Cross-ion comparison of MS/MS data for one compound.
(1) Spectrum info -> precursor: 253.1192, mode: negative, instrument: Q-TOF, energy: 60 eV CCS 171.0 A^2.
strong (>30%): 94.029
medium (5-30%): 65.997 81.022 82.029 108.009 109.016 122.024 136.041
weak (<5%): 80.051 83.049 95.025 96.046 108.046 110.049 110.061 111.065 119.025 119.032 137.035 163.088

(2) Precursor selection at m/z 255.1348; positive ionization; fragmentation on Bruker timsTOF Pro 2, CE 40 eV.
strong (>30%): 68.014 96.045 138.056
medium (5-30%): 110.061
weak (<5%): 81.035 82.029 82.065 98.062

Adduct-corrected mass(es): 254.1265 from 253.1192 as [M-H]-, 254.1275 from 255.1348 as [M+H]+.
FORMULA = C12H18N2O4
FRAGMENTS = from the [M-H]- precursor, 136.041 C7H6NO2-, 108.009 C5H2NO2-, 94.029 C5H4NO-, 82.029 C4H4NO-, 81.022 C4H3NO-
SMILES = CCCN(CC(=O)O)C(=O)c1c(CC)noc1C
